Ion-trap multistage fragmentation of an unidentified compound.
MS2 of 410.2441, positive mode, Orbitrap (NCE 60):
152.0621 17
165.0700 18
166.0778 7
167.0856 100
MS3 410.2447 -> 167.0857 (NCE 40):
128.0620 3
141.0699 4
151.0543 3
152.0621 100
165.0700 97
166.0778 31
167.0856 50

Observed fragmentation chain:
C24H32N3O3+ -(C11H21N3O3)-> C13H11+
PRECURSOR_TYPE: [M+H]+
Neutral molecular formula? C24H31N3O3
Proposed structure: CCC(C)C(NC(=O)N1CCN(C(c2ccccc2)c2ccccc2)CC1)C(=O)O
